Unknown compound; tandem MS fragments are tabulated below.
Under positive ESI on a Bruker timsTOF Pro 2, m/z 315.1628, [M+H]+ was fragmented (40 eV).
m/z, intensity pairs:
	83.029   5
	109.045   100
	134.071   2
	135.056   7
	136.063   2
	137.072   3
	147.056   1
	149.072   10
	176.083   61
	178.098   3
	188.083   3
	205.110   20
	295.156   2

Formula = C17H19FN4O
Smiles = C(c1nc(N)c2c(C)c(C)oc2n1)N(C)Cc1ccc(F)cc1
